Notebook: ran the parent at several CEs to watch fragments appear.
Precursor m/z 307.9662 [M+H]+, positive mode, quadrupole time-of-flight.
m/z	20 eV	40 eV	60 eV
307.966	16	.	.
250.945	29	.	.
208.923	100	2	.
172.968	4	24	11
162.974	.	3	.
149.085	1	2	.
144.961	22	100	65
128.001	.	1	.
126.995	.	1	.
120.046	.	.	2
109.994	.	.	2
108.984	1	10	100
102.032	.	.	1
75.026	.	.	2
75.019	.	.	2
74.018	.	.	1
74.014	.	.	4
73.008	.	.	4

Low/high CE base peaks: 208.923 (C6H3Cl2O2S+) / 108.984 (C6H2Cl+).
- Assign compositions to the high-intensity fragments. 208.923 C6H3Cl2O2S+, 144.961 C6H3Cl2+, 108.984 C6H2Cl+
- Molecular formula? C9H7Cl2N3O3S
- Output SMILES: Clc1cc(Cl)cc(S(=O)(=O)Nc2nonc2C)c1
